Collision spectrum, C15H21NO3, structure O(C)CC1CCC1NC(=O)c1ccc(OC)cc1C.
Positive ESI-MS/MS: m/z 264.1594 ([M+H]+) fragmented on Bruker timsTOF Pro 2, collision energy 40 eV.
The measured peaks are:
strong (>30%): 121.065 149.060
medium (5-30%): 77.039 91.055
weak (<5%): 78.047 106.042
Ion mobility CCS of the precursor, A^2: 160.5
